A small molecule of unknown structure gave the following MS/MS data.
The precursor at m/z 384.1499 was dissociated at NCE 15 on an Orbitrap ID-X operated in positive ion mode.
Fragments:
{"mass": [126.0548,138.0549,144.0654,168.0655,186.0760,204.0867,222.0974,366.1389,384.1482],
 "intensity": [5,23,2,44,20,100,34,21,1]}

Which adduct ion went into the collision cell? [M+H]+
Formula: C14H25NO11
What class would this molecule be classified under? Organooxygen compounds
Putative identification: N-acetyllactosamine
What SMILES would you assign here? CC(=O)NC1C(O)OC(CO)C(OC2OC(CO)C(O)C(O)C2O)C1O
